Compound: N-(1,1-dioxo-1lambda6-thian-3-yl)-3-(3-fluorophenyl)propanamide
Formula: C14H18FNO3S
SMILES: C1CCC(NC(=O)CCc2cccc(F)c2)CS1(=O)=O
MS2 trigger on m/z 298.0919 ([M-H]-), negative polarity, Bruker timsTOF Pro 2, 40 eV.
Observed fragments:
63.964 ... 999 O2S-
77.979 ... 36
78.987 ... 936 CH3O2S-
93.002 ... 507 C2H5O2S-
93.008 ... 95
166.066 ... 214
Ion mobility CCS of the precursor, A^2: 170.9
